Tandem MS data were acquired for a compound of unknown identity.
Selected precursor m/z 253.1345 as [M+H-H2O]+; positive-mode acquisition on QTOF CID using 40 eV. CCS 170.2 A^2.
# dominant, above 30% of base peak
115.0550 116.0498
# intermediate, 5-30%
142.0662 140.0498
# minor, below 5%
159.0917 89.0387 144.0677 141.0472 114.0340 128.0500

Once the [M+H-H2O]+ adduct is accounted for, M = 253.1345 + 17.0033 = 270.1378 Da.
Candidates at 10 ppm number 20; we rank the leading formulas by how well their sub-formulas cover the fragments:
C16H18N2O2 +3.6 ppm, 99%
C9H15FN8O +9.3 ppm, 99%
C7H20FN6O2P +3.1 ppm, 98%
C13H19FN2O3 -0.7 ppm, 89%
C13H22N2O2S -8.9 ppm, 76%
Tie-break: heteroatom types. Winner C16H18N2O2 (+3.6 ppm, RDBE 9); runner-up C9H15FN8O needs more element kinds.
Working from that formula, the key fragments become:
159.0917 C10H11N2+, loss of C6H6O
144.0677 C9H8N2+, loss of C7H9O
142.0662 C10H8N+, loss of C6H9NO
140.0498 C10H6N+, loss of C6H11NO
116.0498 C8H6N+, loss of C8H11NO
115.0550 C9H7+, loss of C7H10N2O
Parts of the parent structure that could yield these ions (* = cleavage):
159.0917 *NC1(c2cccc(C#N)c2)CC1
142.0662 *C1(c2cccc(C#N)c2)CC1
140.0498 *C1(c2cccc(C#N)c2)CC1
115.0550 *c1cccc(C2(*)CC2)c1
Matched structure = N-[1-(3-cyanophenyl)cyclopropyl]-2-(1-hydroxycyclobutyl)acetamide, C16H18N2O2, C(=O)(CC1(O)CCC1)NC1(c2cccc(C#N)c2)CC1
